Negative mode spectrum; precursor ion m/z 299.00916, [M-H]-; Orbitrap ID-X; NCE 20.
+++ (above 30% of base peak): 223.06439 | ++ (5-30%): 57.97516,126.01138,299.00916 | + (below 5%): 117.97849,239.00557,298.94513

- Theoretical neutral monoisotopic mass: 300.0158
- Write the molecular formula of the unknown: C12H13ClN2OS2
- MS2 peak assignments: 239.00557 C10H8ClN2OS-, 126.01138 C6H5ClN-, 57.97516 CNS-
- Name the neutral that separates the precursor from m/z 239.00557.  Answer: C2H4S
- Which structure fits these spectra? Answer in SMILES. O=C(CCSC1=NCCS1)Nc1ccccc1Cl
- What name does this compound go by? N-(2-chlorophenyl)-3-(4,5-dihydro-1,3-thiazol-2-ylsulfanyl)propanamide
